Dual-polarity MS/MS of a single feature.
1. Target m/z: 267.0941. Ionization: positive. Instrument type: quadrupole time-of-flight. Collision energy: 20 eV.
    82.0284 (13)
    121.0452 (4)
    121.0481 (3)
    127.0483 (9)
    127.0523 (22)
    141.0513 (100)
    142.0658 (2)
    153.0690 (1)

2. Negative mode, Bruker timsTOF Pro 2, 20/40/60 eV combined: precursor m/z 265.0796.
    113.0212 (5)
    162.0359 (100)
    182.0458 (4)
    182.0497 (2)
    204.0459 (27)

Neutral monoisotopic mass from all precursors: 266.0868 from 267.0941 as [M+H]+; 266.0869 from 265.0796 as [M-H]-.
- Molecular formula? C13H12F2N2O2
- Peak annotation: from the [M+H]+ precursor, 141.0513 C8H7F2+, 121.0452 C8H6F+, 82.0284 C4H4NO+
- Give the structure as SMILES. Cc1cc(C(=O)NC(C)c2ccc(F)cc2F)on1
